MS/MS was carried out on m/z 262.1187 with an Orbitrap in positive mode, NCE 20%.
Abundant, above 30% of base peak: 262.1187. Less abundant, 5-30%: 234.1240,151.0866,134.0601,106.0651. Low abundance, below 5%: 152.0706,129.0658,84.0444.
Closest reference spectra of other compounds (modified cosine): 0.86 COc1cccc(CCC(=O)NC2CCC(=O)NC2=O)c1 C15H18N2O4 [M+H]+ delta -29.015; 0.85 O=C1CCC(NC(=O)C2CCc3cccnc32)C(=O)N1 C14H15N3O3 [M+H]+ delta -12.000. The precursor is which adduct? [M+H]+. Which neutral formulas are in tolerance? C13H15N3O3 (+0.3 ppm), C10H19ClF3NO (+2.7 ppm), C7H16N7O2P (+4.3 ppm); 8 CHNOPSFCl formulas within 5 ppm. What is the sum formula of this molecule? C13H15N3O3. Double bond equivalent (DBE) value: 8. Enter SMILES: O=C1CCC(NC(=O)CCc2cccnc2)C(=O)N1.
